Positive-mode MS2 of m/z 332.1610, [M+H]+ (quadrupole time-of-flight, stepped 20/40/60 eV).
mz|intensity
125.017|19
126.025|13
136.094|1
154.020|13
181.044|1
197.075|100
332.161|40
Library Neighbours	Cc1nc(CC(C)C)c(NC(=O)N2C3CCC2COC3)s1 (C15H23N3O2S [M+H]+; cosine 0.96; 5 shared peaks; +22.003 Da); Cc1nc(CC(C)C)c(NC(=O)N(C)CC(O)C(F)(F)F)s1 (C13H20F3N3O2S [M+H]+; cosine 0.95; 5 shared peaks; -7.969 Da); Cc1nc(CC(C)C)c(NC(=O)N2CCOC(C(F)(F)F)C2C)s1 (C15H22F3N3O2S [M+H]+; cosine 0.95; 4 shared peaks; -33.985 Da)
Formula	C15H23F2N3OS
Fragments	197.075 C9H13N2OS+, 126.025 C5H6N2S+, 125.017 C5H5N2S+
Rdbe	5
Smiles	Cc1nc(CC(C)C)c(NC(=O)N2CCCC(F)(F)CC2)s1
Name	4,4-difluoro-N-[2-methyl-4-(2-methylpropyl)-1,3-thiazol-5-yl]azepane-1-carboxamide
